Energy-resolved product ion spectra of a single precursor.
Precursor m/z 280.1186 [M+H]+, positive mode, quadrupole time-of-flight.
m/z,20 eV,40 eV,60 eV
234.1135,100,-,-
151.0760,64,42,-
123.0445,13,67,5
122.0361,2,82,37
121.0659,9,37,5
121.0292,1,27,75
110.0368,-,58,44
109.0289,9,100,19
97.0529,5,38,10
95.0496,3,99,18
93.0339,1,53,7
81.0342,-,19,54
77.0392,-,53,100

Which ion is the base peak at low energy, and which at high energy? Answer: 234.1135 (C13H16NO3+) and 77.0392 (C6H5+), respectively.
Assign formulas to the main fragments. 234.1135 C13H16NO3+; 151.0760 C9H11O2+; 123.0445 C7H7O2+; 122.0361 C7H6O2+; 121.0659 C8H9O+; 121.0292 C7H5O2+; 110.0368 C6H6O2+; 109.0289 C6H5O2+. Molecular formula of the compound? C14H17NO5. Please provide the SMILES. C(=O)(O)C1(NC(=O)COc2ccccc2OCC)CC1. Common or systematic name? 1-[2-(2-ethoxyphenoxy)acetamido]cyclopropane-1-carboxylic acid.
